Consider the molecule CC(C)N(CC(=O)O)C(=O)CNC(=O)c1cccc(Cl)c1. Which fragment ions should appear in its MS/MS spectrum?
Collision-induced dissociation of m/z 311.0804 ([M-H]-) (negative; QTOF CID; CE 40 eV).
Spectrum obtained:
[
(150.0113, 1.00)
(194.0005, 0.33)
(130.0301, 0.09)
(116.0711, 0.08)
(111.0002, 0.04)
(166.0057, 0.03)
(113.0354, 0.02)
]
